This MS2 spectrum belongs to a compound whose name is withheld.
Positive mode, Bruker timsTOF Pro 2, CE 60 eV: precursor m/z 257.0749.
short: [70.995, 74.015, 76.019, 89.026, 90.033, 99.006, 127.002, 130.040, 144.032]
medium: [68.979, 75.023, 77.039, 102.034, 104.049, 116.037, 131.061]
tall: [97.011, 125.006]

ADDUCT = [M+H]+
FORMULA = C14H12N2OS
SMILES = Cc1ccc(C(=O)N(C)c2cccc(C#N)c2)s1
NAME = N-(3-cyanophenyl)-N,5-dimethylthiophene-2-carboxamide
